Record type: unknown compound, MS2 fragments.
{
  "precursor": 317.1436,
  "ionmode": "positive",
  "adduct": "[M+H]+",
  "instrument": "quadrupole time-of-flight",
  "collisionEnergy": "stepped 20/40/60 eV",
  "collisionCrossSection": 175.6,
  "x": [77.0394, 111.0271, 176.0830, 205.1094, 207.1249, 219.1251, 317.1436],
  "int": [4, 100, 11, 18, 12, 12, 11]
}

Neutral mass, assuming [M+H]+: 317.1436 - 1.0073 = 316.1363 Da.
At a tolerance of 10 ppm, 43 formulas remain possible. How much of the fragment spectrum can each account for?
C10H19F3N4O4 +1.5 ppm, 100%
C16H20N4OS +1.7 ppm, 100%
C13H18F2N4O3 +5.1 ppm, 100%
C15H24O5S +5.9 ppm, 100%
Fragment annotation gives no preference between C16H20N4OS and C15H24O5S; C16H20N4OS is the formula (+1.7 ppm, RDBE 9).
Main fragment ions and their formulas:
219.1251 C11H15N4O+, loss of C5H6S
207.1249 C10H15N4O+, loss of C6H6S
205.1094 C10H13N4O+, loss of C6H8S
176.0830 C9H10N3O+, loss of C7H11NS
111.0271 C6H7S+, loss of C10H14N4O
Substructures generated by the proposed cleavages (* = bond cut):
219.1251 *CN(C)Cc1nc(N)c2c(C)c(C)oc2n1
207.1249 *N(C)Cc1nc(N)c2c(C)c(C)oc2n1
205.1094 *N(C)Cc1nc(N)c2c(C)c(C)oc2n1
176.0830 *Cc1nc(N)c2c(C)c(C)oc2n1
Result: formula C16H20N4OS, SMILES Cc1ccsc1CN(C)Cc1nc(N)c2c(C)c(C)oc2n1
